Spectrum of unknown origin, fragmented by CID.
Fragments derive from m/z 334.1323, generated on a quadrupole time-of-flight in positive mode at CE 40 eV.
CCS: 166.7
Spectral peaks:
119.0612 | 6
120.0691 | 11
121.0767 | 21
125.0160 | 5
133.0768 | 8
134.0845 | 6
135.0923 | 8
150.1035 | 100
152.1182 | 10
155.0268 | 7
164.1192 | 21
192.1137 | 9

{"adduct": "[M+H]+", "formula": "C17H20ClN3O2", "smiles": "Cc1c(Cl)cccc1OCC(=O)N1CCCC(c2ccn[nH]2)C1", "name": "2-(3-chloro-2-methylphenoxy)-1-[3-(1H-pyrazol-5-yl)piperidin-1-yl]ethan-1-one"}
